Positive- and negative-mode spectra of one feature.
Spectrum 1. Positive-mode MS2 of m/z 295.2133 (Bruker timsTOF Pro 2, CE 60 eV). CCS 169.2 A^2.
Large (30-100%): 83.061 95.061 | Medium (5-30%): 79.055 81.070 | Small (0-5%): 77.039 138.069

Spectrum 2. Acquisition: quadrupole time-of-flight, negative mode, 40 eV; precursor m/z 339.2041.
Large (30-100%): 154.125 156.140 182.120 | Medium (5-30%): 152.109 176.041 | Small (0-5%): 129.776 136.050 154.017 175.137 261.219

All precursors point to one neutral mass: 294.2060 from 295.2133 as [M+H]+, 294.2059 from 339.2041 as [M+HCOO]-.
1. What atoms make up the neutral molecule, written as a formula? C15H26N4O2
2. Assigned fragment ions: from the [M+H]+ precursor, 95.061 C5H7N2+, 83.061 C4H7N2+, 81.070 C6H9+, 79.055 C6H7+
3. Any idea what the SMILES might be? C1CCCCC1C(C)(CO)NC(=O)NCc1cnn(C)c1
